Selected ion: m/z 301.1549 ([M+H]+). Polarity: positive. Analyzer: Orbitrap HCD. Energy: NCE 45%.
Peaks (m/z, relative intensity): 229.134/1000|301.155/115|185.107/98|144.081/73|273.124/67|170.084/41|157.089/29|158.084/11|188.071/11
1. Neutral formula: C17H20N2O3
2. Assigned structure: CCOC(=O)c1cnc2ccc(C)cc2c1N1CCOCC1
